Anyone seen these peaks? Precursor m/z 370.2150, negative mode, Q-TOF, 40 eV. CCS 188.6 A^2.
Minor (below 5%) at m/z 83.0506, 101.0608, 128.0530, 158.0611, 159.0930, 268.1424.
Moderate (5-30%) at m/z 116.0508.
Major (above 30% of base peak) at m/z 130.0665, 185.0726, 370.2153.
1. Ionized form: [M-H]-
2. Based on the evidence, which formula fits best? C21H29N3O3
3. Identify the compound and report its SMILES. O=C(NCCc1c[nH]c2ccccc12)N1CCC(OCC2CCCO2)CC1
